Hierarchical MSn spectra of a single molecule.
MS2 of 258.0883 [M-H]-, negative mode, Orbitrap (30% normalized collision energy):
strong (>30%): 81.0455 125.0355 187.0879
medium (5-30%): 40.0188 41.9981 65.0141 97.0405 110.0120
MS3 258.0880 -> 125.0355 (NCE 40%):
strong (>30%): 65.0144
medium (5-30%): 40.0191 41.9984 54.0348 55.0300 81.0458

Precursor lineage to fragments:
C13H12N3O3- -(C8H7NO)-> C5H5N2O2-
{"formula": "C13H13N3O3", "smiles": "Cc1ccc(NC(=O)c2cc(C(=O)O)nn2C)cc1"}
